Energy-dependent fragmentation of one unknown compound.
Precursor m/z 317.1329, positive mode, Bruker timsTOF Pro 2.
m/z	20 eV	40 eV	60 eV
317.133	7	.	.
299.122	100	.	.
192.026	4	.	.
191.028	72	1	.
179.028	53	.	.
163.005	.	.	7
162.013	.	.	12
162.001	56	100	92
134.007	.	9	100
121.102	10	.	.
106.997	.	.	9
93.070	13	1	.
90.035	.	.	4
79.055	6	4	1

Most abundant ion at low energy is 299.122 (C17H19N2OS+); at high energy it is 134.007 (C7H4NS+).
Precursor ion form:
[M+H]+
Proposed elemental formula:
C17H20N2O2S
Identified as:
1-(1,3-benzothiazole-4-carbonyl)-4-cyclobutylpiperidin-4-ol
Can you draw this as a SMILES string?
O=C(c1cccc2scnc12)N1CCC(O)(C2CCC2)CC1
